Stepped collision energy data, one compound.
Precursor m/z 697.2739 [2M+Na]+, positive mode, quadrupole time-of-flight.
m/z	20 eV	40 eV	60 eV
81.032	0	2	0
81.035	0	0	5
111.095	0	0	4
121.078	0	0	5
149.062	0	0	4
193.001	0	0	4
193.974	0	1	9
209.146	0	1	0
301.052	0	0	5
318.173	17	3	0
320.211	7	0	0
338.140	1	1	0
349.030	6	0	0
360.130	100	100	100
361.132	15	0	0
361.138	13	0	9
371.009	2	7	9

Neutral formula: C19H19N3O3. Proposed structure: CCN(C)C(=O)c1cccc(OCc2nnc(-c3ccccc3)o2)c1. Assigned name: N-ethyl-N-methyl-3-[(5-phenyl-1,3,4-oxadiazol-2-yl)methoxy]benzamide.
